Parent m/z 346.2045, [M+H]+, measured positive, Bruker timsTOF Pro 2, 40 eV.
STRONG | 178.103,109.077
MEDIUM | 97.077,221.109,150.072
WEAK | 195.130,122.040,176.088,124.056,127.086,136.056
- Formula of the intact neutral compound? C18H24FN5O
- Does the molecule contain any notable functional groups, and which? aniline nitrogen; urea; benzene ring; piperidine; pyrazole; aryl fluoride
- What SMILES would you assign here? Cc1n[nH]c(C)c1CNC(=O)NC1CCCN(c2ccccc2F)C1
